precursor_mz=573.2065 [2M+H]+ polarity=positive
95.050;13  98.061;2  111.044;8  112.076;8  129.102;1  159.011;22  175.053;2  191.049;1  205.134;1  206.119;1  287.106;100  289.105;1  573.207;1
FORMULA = C12H18N2O4S
PRECURSOR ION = C24H37N4O8S2+
SMILES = CC1(CNS(=O)(=O)c2cc(C)oc2C)CCC(=O)N1
INSTRUMENT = Bruker timsTOF Pro 2
COLLISION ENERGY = 20/40/60 eV combined
CCS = 228.4
